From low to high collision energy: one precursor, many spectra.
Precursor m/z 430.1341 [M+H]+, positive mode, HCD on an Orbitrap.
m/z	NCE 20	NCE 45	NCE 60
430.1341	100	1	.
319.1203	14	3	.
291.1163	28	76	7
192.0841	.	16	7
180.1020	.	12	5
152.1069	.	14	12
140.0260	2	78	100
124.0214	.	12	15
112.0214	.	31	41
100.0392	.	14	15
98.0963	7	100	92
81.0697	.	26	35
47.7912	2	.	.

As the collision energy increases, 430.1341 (C22H25ClN3O2S+) gives way to 140.0260 (C7H7ClN+) as the dominant ion.
{"fragments": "319.1203 C17H20ClN2O2+, 291.1163 C15H19N2O2S+, 192.0841 C11H14NS+, 180.1020 C10H14NO2+, 152.1069 C9H14NO+, 140.0260 C7H7ClN+, 124.0214 C6H6NS+, 112.0214 C5H6NS+", "formula": "C22H24ClN3O2S", "smiles": "O=C(C1CC(=O)N(c2ccc(Cl)cc2)C1)N1CCC(CSc2ccccn2)CC1"}
